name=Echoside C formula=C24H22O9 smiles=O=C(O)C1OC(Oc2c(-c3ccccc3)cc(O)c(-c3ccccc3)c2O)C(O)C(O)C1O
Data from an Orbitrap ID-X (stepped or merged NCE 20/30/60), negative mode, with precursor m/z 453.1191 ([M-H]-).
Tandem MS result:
{m/z: 59.0138 | I: 11; m/z: 71.0138 | I: 10; m/z: 75.0087 | I: 5; m/z: 85.0295 | I: 12; m/z: 95.0139 | I: 5; m/z: 99.0088 | I: 6; m/z: 101.0398 | I: 9; m/z: 113.0245 | I: 37; m/z: 117.0348 | I: 8; m/z: 131.0504 | I: 8; m/z: 158.0374 | I: 5; m/z: 159.0453 | I: 8; m/z: 175.0246 | I: 16; m/z: 186.0321 | I: 6; m/z: 247.0757 | I: 6; m/z: 259.0755 | I: 5; m/z: 275.0703 | I: 4; m/z: 276.0780 | I: 5; m/z: 277.0856 | I: 100; m/z: 453.1165 | I: 23}
